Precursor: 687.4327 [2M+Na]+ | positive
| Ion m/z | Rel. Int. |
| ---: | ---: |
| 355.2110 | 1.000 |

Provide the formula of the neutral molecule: C18H28N4O2
Fragmentation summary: 355.2110 C18H28N4NaO2+
Instrument: Bruker timsTOF Pro 2
Collision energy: 20/40/60 eV combined
CCS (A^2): 256.1
